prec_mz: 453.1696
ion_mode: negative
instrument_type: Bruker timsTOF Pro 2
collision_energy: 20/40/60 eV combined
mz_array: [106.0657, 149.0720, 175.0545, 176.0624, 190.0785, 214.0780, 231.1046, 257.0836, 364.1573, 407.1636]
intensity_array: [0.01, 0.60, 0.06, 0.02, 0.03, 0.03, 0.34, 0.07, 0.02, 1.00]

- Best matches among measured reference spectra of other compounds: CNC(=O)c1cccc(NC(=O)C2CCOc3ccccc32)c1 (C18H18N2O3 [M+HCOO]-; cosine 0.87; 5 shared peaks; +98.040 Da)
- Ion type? [M+HCOO]-
- Determine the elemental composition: C21H21FN6O2
- Identify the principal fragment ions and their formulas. 407.1636 C21H20FN6O2-; 231.1046 C12H12FN4-; 214.0780 C12H9FN3-; 149.0720 C8H9N2O-
- Structure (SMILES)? Cc1ccc(NC(=O)NC2CCc3nnc(-c4ccc(F)cc4)n3C2)cc1C(N)=O
